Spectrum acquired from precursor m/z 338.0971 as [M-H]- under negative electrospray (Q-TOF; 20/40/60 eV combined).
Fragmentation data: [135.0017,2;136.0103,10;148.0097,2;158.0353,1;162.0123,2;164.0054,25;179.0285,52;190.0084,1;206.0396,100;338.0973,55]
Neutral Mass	339.1041
Fragments	206.0396 C9H8N3OS-, 179.0285 C8H7N2OS-
Formula	C18H17N3O2S
Rdbe	12
Groups	amide; benzene ring; thiazole
Smiles	CC(=O)Nc1ccc2nc(NC(=O)Cc3ccc(C)cc3)sc2c1
